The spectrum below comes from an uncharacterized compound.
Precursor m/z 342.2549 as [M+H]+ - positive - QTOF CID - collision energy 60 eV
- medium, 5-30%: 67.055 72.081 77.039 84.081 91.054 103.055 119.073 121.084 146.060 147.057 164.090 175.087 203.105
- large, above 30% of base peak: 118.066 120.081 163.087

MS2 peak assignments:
163.087 C9H11N2O+; 147.057 C8H7N2O+; 120.081 C8H10N+; 118.066 C8H8N+; 72.081 C4H10N+
What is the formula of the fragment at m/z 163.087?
C9H11N2O+
Neutral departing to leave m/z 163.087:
C12H21N
What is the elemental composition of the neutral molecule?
C21H31N3O
Equivalents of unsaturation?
8
What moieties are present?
amide; tertiary amine; aniline nitrogen; benzene ring; piperazine
In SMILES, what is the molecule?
CCN1CCN(c2ccc(C(=O)NC(C)(C3CC3)C3CC3)cc2)CC1
